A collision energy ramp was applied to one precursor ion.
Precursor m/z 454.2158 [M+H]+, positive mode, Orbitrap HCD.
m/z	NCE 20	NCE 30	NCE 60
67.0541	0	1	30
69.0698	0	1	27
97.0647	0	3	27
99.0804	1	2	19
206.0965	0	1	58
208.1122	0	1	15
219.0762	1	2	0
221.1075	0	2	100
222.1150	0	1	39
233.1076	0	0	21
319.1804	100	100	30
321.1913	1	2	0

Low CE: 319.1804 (C21H23N2O+) most intense. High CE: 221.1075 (C15H13N2+) most intense.
Peak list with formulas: 319.1804 C21H23N2O+, 233.1076 C16H13N2+, 221.1075 C15H13N2+, 208.1122 C15H14N+, 206.0965 C15H12N+, 99.0804 C6H11O+, 97.0647 C6H9O+, 69.0698 C5H9+
Which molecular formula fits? C25H31N3O3S
Compound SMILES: O=S1(=O)CCN(Cc2cc(NCC3CCOCC3)c3[nH]c(-c4ccccc4)cc3c2)CC1
